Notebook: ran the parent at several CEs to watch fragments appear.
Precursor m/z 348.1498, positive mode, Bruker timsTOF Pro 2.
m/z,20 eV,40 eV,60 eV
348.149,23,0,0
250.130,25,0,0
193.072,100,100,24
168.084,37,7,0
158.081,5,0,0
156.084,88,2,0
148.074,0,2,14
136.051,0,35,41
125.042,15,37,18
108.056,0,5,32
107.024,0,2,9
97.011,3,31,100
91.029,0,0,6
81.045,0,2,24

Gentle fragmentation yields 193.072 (C8H9N4O2+) as the main ion, while stronger fragmentation makes 97.011 (C5H5S+) the main ion.
ADDUCT	[M+H]+
FORMULA	C16H21N5O2S
SMILES	CC(Cc1ccsc1)N(C)Cc1nc2c(=O)n(C)c(=O)n(C)c2[nH]1
